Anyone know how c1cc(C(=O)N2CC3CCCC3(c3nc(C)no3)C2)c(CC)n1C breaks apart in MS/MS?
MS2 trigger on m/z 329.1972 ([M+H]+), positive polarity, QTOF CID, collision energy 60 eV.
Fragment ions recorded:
136.076 999
93.057 680
108.081 364
121.052 350
92.049 72
80.049 39
107.073 38
108.044 34
91.054 26
CCS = 174.8
